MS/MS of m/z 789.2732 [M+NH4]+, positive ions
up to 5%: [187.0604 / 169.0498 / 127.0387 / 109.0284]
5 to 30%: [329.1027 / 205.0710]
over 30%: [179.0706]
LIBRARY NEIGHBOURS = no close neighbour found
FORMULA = C37H41NO17
PRECURSOR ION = C37H45N2O17+
FRAGMENTS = 329.1027 C18H17O6+, 205.0710 C8H13O6+, 179.0706 C10H11O3+, 109.0284 C6H5O2+
CLASS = Hydrolyzable tannins
SMILES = COc1cc(C)c(C(=O)Oc2cc(C)c(C(=O)Oc3cc(C)c(C(=O)NC(C)C(=O)O)c(O)c3)c(OC3OC(CO)C(O)C(O)C3OC(C)=O)c2)c(OC)c1
NAME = Amidepsine H
INSTRUMENT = Orbitrap ID-X
COLLISION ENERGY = 15% (normalized)
